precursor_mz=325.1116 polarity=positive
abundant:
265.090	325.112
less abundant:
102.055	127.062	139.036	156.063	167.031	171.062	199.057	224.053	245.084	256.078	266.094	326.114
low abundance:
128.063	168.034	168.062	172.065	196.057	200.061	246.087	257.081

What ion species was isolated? [M+H]+
Neutral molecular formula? C14H14F2N4O3
Fragmentation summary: 265.090 C12H11F2N4O+; 256.078 C12H12F2NO3+; 224.053 C11H8F2NO2+; 199.057 C10H9F2O2+; 171.062 C9H9F2O+; 167.031 C9H5F2O+; 127.062 C4H7N4O+; 102.055 C4H8NO2+
Enter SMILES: COC(=O)C(C)(NC(=O)Cn1cncn1)c1cc(F)ccc1F
So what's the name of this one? methyl 2-(2,5-difluorophenyl)-2-[2-(1H-1,2,4-triazol-1-yl)acetamido]propanoate
Instrument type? Bruker timsTOF Pro 2
CE: 20 eV
Collision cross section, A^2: 177.4
